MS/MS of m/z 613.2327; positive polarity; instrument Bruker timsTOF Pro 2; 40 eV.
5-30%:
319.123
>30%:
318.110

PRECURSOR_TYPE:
[2M+Na]+
Neutral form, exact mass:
295.1220
MolecularFormula:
C15H18FNO4
